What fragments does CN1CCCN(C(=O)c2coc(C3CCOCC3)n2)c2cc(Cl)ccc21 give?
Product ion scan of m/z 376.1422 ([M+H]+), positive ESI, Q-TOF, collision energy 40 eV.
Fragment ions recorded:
++ (5-30%) | 150.0554, 152.0707, 182.0807, 195.0688, 197.0719, 223.0638, 229.1213
+++ (>30%) | 167.0376, 180.0660, 196.0765
CCS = 187.1
